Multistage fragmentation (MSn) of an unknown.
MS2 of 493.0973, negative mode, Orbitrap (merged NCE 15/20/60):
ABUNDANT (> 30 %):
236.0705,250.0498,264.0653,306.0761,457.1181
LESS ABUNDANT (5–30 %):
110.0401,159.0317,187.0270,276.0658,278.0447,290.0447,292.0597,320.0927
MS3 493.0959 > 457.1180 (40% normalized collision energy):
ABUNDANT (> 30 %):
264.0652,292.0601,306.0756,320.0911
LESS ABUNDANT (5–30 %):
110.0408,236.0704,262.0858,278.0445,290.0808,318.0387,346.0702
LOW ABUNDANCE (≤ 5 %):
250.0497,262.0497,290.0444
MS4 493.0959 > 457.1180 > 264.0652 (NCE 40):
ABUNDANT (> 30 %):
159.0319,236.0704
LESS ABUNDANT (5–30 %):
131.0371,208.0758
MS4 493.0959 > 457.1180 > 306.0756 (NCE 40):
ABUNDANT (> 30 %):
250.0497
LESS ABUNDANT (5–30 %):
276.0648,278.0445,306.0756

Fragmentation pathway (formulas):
C26H19ClFN2O5- -(ClH)-> C26H18FN2O5- -(C10H8FNO2)-> C16H10NO3-
C26H19ClFN2O5- -(ClH)-> C26H18FN2O5- -(C8H6FNO)-> C18H12NO4-
- Anyone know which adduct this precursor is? [M+Cl]-
- Empirical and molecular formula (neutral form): C26H19FN2O5
- Proposed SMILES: c12cc3c(cc1OCCO2)c(=O)c(C(=O)c1ccccc1)cn3CC(=O)Nc1ccc(F)cc1
